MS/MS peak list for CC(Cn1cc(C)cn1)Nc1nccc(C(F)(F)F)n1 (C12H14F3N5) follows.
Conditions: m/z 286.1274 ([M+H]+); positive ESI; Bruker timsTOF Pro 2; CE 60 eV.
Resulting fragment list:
S 30-100%: 94.040 [C4H4N3+],117.026,144.037 [C5H4F2N3+],164.045 [C5H5F3N3+]. M 5-30%: 93.045 [C5H5N2+],102.015,119.048 [C6H5N3+],129.026 [C5H3F2N2+],156.037 [C6H4F2N3+],169.045,176.044 [C6H5F3N3+],188.043 [C7H5F3N3+].
